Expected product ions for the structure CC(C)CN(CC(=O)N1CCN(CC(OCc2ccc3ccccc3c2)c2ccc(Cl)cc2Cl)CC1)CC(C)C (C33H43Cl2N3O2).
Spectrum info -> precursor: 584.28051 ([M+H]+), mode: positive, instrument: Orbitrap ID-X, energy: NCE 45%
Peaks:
s (> 30 %): 142.15895 [C9H20N+]. m (5–30 %): 141.06984 [C11H9+] 100.11187 [C6H14N+] 86.09620 [C5H12N+] 57.06975 [C4H9+].
